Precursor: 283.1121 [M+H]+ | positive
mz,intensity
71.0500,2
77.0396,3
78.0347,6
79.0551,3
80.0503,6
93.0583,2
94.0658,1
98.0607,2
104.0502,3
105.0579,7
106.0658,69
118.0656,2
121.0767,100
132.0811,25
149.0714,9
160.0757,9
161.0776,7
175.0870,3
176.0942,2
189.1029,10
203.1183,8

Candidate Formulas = C13H18N2O3S (+3.6 ppm), C11H20FO5P (+5.6 ppm), C16H14F4 (+5.9 ppm), C14H11FN6 (+6.7 ppm); 31 CHNOPSFCl formulas within 10 ppm
Formula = C13H18N2O3S
Fragments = 203.1183 C12H15N2O+, 189.1029 C11H13N2O+, 160.0757 C10H10NO+, 149.0714 C8H9N2O+, 121.0767 C7H9N2+, 106.0658 C7H8N+, 105.0579 C7H7N+, 80.0503 C5H6N+
Smiles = CC(NC(=O)C1(S(C)(=O)=O)CCC1)c1cccnc1
Instrument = Bruker timsTOF Pro 2
Collision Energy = 40 eV
Ccs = 163.0
